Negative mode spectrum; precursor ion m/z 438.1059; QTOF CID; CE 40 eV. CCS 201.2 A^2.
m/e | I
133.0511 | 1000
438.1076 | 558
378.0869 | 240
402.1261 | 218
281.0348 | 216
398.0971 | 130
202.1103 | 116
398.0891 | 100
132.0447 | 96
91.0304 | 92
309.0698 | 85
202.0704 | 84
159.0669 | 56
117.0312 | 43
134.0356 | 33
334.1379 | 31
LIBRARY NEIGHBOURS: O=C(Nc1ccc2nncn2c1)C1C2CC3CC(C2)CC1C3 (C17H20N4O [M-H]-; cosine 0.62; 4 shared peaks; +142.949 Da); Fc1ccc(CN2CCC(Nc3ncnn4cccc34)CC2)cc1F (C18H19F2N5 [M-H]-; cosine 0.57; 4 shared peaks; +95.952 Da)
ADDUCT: [M-H]-
NEUTRAL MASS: 439.1135
FORMULA: C18H17ClF3N7O
PRECURSOR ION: C18H16ClF3N7O-
FRAGMENTS: 402.1261 C18H15F3N7O-, 378.0869 C18H13ClN7O-, 202.1103 C10H12N5-, 133.0511 C6H5N4-, 91.0304 C5H3N2-
RDBE: 12
SMILES: Cc1ccnc2nc(C(=O)N3CCCN(c4ncc(C(F)(F)F)cc4Cl)CC3)nn12
